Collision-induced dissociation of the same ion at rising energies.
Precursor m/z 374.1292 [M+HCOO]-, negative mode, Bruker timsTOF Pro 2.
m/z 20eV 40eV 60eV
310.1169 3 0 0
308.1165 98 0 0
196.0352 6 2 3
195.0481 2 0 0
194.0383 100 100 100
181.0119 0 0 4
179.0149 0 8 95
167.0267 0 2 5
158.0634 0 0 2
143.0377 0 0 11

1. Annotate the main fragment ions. 308.1165 C15H19ClN3O2-, 194.0383 C10H9ClNO-
2. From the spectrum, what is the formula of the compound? C15H21ClFN3O2
3. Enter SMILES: CN(C)C(=O)NCCNC(=O)C(C)(C)c1ccc(Cl)cc1F
